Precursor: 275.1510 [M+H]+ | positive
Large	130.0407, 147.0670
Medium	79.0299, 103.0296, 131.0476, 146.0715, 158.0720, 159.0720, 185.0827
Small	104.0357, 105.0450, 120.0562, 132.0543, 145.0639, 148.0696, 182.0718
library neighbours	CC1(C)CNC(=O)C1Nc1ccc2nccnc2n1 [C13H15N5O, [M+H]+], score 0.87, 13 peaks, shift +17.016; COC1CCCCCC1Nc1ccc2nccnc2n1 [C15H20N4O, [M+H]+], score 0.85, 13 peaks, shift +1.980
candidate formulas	C9H21F3N4S (-0.7 ppm), C14H18N4O2 (+2.7 ppm), C12H23N2O3P (-3.3 ppm), C9H19ClN8 (+5.8 ppm); 13 CHNOPSFCl formulas within 10 ppm
formula	C14H18N4O2
rdbe	8
groups	ester, methoxy, pyridine
smiles	COC(=O)C(Nc1ccc2nccnc2n1)C(C)(C)C
instrument	Bruker timsTOF Pro 2
collision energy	60 eV
ccs	162.5
